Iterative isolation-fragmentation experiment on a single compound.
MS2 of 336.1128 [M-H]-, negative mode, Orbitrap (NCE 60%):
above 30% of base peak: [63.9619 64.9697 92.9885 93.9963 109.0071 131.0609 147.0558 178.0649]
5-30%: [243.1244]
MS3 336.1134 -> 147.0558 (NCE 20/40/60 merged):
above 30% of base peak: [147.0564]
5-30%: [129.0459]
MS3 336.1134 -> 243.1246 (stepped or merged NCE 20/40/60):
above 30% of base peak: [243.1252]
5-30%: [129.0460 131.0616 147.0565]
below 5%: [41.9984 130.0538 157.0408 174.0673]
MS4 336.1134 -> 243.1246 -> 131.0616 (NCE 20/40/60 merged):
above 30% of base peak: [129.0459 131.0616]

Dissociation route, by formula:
C14H18N5O3S- -(CH3NO2S)-> C13H15N4O- -(C5H8N2O)-> C8H7N2-
1. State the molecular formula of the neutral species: C14H19N5O3S
2. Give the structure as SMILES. CNS(=O)(=O)N1CCN(C(=O)Cc2c[nH]c3ncccc23)CC1
